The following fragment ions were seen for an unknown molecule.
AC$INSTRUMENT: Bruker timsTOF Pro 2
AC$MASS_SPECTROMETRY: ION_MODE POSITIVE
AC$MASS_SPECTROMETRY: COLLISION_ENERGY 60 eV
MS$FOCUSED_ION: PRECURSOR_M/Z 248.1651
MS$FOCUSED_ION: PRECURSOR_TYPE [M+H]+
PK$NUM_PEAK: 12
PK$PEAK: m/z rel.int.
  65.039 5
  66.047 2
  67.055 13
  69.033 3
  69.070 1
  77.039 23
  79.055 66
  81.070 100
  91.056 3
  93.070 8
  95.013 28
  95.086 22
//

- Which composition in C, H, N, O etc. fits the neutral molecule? C15H21NO2
- Enter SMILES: CC1(C)C2CCC1(C)C(NC(=O)c1ccoc1)C2
